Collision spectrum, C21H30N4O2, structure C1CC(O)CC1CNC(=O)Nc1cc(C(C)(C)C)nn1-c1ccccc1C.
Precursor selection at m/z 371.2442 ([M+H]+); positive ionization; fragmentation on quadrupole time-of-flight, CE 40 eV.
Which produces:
peak 147.0919 I=0.03 | peak 174.1031 I=0.21 = C10H12N3+ | peak 200.0824 I=0.13 = C11H10N3O+ | peak 215.1421 I=0.02 | peak 230.1657 I=0.54 = C14H20N3+ | peak 256.1450 I=1.00 = C15H18N3O+
